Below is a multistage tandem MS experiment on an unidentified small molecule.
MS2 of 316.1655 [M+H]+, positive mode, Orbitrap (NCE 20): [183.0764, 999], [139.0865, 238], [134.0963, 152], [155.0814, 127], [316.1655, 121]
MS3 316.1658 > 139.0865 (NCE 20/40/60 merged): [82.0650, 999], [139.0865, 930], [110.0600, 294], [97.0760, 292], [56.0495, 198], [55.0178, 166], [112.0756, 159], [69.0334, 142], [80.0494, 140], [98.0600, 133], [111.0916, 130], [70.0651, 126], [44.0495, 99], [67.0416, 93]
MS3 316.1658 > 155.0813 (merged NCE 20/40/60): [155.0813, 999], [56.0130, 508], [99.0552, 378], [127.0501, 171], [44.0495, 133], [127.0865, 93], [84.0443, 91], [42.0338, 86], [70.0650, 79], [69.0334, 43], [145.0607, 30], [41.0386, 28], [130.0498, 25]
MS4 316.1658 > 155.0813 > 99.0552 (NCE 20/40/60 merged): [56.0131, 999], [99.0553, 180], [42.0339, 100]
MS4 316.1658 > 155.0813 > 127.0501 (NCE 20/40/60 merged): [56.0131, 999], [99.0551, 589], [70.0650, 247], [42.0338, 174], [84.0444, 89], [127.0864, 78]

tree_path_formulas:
C17H22N3O3+ -(C10H11NO2)-> C7H11N2O+
C17H22N3O3+ -(C10H11NO)-> C7H11N2O2+ -(C3H4O)-> C4H7N2O+
C17H22N3O3+ -(C10H11NO)-> C7H11N2O2+ -(C2H4)-> C5H7N2O2+
{"formula": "C17H21N3O3", "smiles": "CC1Cc2ccccc2N1C(=O)CCCN1C(=O)CN(C)C1=O"}
